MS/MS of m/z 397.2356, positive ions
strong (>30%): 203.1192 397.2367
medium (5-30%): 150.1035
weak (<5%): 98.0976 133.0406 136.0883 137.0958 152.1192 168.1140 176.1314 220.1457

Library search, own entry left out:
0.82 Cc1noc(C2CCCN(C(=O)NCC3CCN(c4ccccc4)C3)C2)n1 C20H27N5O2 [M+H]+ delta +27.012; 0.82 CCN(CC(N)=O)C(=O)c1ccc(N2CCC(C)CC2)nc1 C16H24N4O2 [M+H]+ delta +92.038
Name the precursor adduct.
[M+H]+
MONOISOTOPIC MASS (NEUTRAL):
396.2274
Predicted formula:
C21H28N6O2
Assign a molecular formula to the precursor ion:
C21H29N6O2+
Fragment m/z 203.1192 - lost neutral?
C9H14N4O
Detected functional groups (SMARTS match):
amide; lactam; pyridine; piperidine; pyrazole
SMILES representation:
CC1CCN(c2ccc(C(=O)NC3CCCN(c4ccnn4C)C3=O)cn2)CC1
Instrument:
Bruker timsTOF Pro 2
CE:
20/40/60 eV combined
Collision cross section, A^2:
212.7
